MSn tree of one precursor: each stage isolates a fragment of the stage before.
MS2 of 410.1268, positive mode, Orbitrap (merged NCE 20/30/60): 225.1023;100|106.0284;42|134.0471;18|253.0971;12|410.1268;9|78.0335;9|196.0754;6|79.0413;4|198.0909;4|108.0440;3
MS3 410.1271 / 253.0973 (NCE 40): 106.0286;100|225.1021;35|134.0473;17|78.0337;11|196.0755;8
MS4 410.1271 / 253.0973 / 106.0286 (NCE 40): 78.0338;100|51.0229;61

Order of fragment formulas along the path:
C22H21ClN3O3+, minus C7H8ClNO gives C15H13N2O2+, minus C9H9NO gives C6H4NO+
Which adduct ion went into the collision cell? [M+H]+
So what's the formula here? C22H20ClN3O3
Suggested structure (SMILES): COc1ccc(NC(=O)C(Cc2ccccc2)NC(=O)c2cccnc2)cc1Cl
